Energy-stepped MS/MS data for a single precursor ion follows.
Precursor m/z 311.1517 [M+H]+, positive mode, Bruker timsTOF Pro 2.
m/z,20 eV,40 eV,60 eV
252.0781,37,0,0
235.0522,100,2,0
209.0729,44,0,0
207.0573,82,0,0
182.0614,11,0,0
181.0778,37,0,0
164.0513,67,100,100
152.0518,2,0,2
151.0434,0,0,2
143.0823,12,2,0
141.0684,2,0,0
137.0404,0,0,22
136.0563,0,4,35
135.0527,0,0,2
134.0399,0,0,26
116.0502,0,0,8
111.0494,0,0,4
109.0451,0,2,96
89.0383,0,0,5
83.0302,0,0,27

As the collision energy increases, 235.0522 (C11H8FN2O3+) gives way to 164.0513 (C9H7FNO+) as the dominant ion.
Candidate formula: C14H19FN4O3
Predicted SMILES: CCCNC(=O)NC(=O)CNc1cc(C(N)=O)cc(F)c1C
